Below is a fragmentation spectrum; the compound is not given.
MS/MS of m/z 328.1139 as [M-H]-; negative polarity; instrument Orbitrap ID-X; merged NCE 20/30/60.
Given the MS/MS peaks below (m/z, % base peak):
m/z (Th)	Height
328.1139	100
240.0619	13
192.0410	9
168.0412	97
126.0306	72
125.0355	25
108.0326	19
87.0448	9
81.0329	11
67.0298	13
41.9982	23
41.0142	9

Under [M-H]-, neutral M equals 328.1139 + 1.0073 = 329.1212 Da.
Got 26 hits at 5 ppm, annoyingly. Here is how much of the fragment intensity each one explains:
C14H20FN3O3S +0.7 ppm, 100%
C13H19N3O7 -3.4 ppm, 100%
C8H21FN7O2PS +3.9 ppm, 100%
Rather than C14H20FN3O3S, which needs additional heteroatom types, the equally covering C13H19N3O7 is selected (-3.4 ppm, RDBE 6).
Going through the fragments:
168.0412 C6H6N3O3-, loss of C7H12O4
126.0306 C4H4N3O2-, loss of C9H14O5
125.0355 C5H5N2O2-, loss of C8H13NO5
108.0326 C5H4N2O-, loss of C8H14NO6
41.9982 CNO-, loss of C12H18N2O6; cyanate
Interpreted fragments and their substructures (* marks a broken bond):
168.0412 *C(O)C(*)n1ccc(NO)nc1=O
126.0306 *n1ccc(NO)nc1=O
Formula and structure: C13H19N3O7; CC(C)C(=O)OCC1OC(n2ccc(NO)nc2=O)C(O)C1O
Identify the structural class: Pyrimidine nucleosides
